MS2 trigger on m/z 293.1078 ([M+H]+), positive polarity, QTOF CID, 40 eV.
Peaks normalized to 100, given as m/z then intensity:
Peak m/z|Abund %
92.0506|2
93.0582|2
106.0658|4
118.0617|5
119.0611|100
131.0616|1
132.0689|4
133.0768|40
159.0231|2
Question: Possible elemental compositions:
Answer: C9H19ClF2N2O4 (+1.3 ppm), C10H14F6N2O (-1.7 ppm), C13H16N4O2S (+3.9 ppm), C8H14F2N8S (-8.5 ppm); 43 CHNOPSFCl formulas within 10 ppm
Question: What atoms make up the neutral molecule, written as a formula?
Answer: C13H16N4O2S
Question: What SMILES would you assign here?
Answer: CCn1cc(S(=O)(=O)Nc2cccnc2C2CC2)cn1
